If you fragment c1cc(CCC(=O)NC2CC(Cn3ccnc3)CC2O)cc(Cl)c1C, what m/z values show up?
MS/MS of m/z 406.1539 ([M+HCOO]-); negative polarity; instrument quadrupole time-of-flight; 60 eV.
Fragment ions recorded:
mz & height & Ion \\
67.029 & 999 & C3H3N2- \\
160.077 & 221 & C10H10NO- \\
196.054 & 201 & C10H11ClNO- \\
107.061 & 127 & C6H7N2- \\
135.056 & 115 & C7H7N2O- \\
360.158 & 92 &  \\
342.138 & 79 & C19H21ClN3O- \\
290.096 & 49 &  \\
83.049 & 49 & C5H7O- \\
161.070 & 41 &  \\
179.027 & 41 & C10H8ClO- \\
